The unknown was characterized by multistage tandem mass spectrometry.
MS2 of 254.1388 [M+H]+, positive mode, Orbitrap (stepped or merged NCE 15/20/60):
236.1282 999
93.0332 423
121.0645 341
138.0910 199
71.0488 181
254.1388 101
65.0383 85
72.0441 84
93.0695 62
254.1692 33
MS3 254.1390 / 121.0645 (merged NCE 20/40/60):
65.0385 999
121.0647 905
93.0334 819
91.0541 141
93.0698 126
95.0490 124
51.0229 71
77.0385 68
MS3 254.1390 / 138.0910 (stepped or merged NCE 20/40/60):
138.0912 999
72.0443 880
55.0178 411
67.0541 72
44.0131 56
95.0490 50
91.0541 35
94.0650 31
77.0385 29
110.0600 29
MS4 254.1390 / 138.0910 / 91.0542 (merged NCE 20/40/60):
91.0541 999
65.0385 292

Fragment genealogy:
C13H20NO4+, minus C5H11NO3 gives C8H9O+
C13H20NO4+, minus C5H8O3 gives C8H12NO+, minus CH5NO gives C7H7+
Q: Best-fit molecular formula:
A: C13H19NO4
Q: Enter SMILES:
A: OC(=O)C1C2CCC(C2)C1NC(=O)C1CCCO1
